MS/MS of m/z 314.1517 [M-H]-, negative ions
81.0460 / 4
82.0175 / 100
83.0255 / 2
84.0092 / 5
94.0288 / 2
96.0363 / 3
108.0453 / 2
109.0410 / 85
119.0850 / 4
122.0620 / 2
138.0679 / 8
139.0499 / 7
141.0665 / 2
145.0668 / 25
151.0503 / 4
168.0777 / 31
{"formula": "C17H21N3O3", "smiles": "c1[nH]ncc1OC1COCC1NC(=O)Cc1cc(C)ccc1C", "instrument": "Bruker timsTOF Pro 2", "collision_energy": "40 eV", "ccs": "174.2"}
